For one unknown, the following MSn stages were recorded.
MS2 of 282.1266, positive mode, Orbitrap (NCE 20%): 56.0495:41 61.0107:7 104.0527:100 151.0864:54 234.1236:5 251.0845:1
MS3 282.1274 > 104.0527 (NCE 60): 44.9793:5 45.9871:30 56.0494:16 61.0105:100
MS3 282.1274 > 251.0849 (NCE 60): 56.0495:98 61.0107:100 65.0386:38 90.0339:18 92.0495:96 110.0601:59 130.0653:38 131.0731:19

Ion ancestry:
C13H20N3O2S+ -(C9H10N2O2)-> C4H10NS+
C13H20N3O2S+ -(CH5N)-> C12H15N2O2S+
What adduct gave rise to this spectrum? [M+H]+. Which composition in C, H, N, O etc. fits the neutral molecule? C13H19N3O2S. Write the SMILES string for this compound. CNC(=O)c1cccc(NC(=O)C(N)CCSC)c1.
